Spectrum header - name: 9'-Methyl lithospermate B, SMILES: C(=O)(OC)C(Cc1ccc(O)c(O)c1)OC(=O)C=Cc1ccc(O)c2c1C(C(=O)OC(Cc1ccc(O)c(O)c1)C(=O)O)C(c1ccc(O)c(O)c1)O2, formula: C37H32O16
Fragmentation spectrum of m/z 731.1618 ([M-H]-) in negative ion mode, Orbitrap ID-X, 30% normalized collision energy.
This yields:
small peaks, <5%: 279.0289 [C16H7O5-]
mid-size peaks, 5-30%: 185.0234 [C11H5O3-] 201.0182 [C11H5O4-] 219.0287 [C11H7O5-] 295.0602 [C17H11O5-] 339.0500 [C18H11O7-]
big peaks, >30%: 321.0393 [C18H9O6-]
